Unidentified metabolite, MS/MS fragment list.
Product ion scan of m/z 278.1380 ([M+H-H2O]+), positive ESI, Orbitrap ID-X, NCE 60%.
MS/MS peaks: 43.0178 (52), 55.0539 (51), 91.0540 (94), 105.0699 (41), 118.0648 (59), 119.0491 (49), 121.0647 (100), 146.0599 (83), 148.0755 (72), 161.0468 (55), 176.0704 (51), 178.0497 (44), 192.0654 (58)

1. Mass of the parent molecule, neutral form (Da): 295.1420
2. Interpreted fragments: 148.0755 C9H10NO+, 146.0599 C9H8NO+, 121.0647 C8H9O+, 118.0648 C8H8N+, 91.0540 C7H7+
3. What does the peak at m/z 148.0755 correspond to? C9H10NO+
4. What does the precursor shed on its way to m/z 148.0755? C6H10O3
5. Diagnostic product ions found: 91.0540 = benzyl/tropylium
6. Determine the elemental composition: C15H21NO5
7. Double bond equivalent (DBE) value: 6
8. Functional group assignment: lactam; alcohol; methoxy; benzene ring
9. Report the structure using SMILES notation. COc1c(C)c(OCC(O)C(C)(C)O)cc2c1CNC2=O
10. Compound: Arcopiniol C
